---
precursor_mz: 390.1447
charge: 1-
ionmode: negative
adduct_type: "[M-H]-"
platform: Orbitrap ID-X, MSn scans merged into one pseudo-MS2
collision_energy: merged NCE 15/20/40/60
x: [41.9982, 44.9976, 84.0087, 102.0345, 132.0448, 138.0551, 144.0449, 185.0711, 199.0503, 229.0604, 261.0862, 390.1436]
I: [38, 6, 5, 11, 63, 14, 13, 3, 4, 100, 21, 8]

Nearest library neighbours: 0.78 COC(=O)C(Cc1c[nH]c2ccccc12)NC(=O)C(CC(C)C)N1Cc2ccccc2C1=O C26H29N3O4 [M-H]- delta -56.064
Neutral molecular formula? C22H21N3O4
Q: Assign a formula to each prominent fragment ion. 261.0862 C13H13N2O4-, 229.0604 C12H9N2O3-, 144.0449 C9H6NO-, 132.0448 C8H6NO-, 41.9982 CNO-
Which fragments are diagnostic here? 41.9982 = cyanate
Into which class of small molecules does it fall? Organic acids and derivatives / Carboxylic acids and derivatives
Annotated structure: COC(=O)C(Cc1c[nH]c2ccccc12)NC(=O)CN1Cc2ccccc2C1=O
